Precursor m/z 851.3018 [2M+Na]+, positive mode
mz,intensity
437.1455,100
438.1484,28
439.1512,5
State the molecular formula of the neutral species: C23H21F3N2O2
MS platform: Bruker timsTOF Pro 2
Energy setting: 20 eV
Collision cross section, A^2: 276.7
